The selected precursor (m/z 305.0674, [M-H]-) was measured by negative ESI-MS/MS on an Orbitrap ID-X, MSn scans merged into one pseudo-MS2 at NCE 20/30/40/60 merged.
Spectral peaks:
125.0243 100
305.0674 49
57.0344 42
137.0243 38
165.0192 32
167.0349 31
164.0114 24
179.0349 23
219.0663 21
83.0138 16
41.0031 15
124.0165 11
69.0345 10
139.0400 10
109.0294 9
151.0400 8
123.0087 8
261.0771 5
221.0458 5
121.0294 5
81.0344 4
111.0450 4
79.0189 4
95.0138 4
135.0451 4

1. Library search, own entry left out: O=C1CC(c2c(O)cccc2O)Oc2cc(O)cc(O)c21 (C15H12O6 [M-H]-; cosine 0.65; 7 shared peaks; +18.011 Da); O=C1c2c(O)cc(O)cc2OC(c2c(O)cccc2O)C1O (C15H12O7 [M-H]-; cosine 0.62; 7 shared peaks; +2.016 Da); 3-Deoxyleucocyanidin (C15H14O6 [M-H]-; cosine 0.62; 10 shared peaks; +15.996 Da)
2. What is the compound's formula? C15H14O7
3. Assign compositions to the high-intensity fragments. 137.0243 C7H5O3-, 125.0243 C6H5O3-, 57.0344 C3H5O-
4. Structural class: Flavans
5. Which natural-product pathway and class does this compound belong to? Shikimates and Phenylpropanoids / Flavonoids
6. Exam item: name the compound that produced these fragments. (+)-Gallocatechin
7. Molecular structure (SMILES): Oc1cc(O)c2c(c1)OC(c1cc(O)c(O)c(O)c1)C(O)C2
8. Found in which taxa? Camellia sinensis, Vitis vinifera, Acacia mearnsii and 150 more
